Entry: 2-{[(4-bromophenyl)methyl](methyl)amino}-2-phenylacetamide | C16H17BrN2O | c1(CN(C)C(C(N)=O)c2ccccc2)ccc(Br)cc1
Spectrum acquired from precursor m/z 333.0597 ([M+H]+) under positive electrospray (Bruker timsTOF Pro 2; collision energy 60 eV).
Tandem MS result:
productMz 168.9650 abundance 100 assignment C7H6Br+,
productMz 90.0469 abundance 53 assignment C7H6+,
productMz 89.0393 abundance 30 assignment C7H5+,
productMz 106.0655 abundance 9 assignment C7H8N+,
productMz 79.0550 abundance 5 assignment C6H7+
